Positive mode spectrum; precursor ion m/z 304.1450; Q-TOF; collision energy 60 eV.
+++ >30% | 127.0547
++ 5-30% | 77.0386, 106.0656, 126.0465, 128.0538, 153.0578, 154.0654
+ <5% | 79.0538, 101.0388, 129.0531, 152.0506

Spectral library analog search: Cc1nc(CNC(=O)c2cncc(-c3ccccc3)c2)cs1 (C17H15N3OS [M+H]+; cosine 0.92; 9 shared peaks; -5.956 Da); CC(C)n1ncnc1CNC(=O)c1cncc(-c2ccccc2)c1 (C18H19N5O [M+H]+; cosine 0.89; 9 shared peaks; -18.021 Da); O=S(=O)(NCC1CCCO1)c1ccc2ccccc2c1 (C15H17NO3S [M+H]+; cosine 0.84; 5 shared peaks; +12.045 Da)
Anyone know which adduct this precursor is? [M+H]+
Formula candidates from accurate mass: C19H17N3O (+1.9 ppm), C7H20F2N7O2P (-2.3 ppm), C16H21N3OS (-9.3 ppm), C10H20F3N3O4 (-9.5 ppm); 29 CHNOPSFCl formulas within 10 ppm
Formula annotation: C19H17N3O
Which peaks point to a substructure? 77.0386 = phenyl
Identity: N-[(4-methylpyridin-2-yl)methyl]-5-phenylpyridine-3-carboxamide
SMILES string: Cc1ccnc(CNC(=O)c2cncc(-c3ccccc3)c2)c1
